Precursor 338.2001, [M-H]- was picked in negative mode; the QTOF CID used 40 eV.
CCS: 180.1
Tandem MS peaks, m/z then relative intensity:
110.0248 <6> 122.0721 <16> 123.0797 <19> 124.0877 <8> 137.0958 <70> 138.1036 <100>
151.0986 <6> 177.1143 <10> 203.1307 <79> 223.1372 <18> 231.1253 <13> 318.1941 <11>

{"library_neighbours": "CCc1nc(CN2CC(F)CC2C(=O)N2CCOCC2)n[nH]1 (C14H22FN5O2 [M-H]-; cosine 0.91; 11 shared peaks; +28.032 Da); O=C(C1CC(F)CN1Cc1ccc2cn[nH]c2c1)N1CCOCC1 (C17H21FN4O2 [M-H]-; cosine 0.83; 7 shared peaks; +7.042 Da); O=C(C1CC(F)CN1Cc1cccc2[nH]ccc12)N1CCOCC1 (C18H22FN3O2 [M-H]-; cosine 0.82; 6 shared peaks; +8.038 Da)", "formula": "C16H26FN5O2", "fragments": "318.1941 C16H24N5O2-, 231.1253 C12H15N4O-, 223.1372 C11H16FN4-, 203.1307 C11H15N4-, 177.1143 C9H13N4-, 138.1036 C7H12N3-, 124.0877 C6H10N3-, 122.0721 C6H8N3-", "groups": "amide, tertiary amine, morpholine, pyrrolidine", "smiles": "n1[nH]c(C(C)(C)C)nc1CN1CC(F)CC1C(=O)N1CCOCC1"}
